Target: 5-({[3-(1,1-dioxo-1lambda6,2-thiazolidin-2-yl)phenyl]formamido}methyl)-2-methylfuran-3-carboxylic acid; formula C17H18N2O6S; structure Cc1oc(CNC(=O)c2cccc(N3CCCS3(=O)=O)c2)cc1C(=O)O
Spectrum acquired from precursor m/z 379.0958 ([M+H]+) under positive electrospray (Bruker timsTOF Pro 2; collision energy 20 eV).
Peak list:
large (> 30 %): 139.039 [C7H7O3+] / 224.038 [C10H10NO3S+] / 241.065 [C10H13N2O3S+] | medium (5–30 %): 253.065 [C11H13N2O3S+] / 361.086 [C17H17N2O5S+] | small (≤ 5 %): 122.030 / 132.046 [C8H6NO+] / 153.048
